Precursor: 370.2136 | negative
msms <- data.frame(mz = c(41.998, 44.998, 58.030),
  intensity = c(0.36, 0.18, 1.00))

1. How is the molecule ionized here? [M-H]-
2. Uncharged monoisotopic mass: 371.2209
3. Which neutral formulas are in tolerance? C21H29N3O3 (0.0 ppm), C13H33N5O5S (+1.7 ppm), C15H30N7O2P (+2.7 ppm), C20H34ClNO3 (-5.0 ppm); 22 CHNOPSFCl formulas within 5 ppm
4. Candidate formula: C21H29N3O3
5. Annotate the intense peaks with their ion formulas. 58.030 C2H4NO-; 41.998 CNO-
6. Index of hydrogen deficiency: 9
7. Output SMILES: CC(=O)NCC12CC(C(=O)NCCc3ccccc3)(C1)C1(CCNCC1)O2
8. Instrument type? Orbitrap ID-X
9. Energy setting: NCE 60%
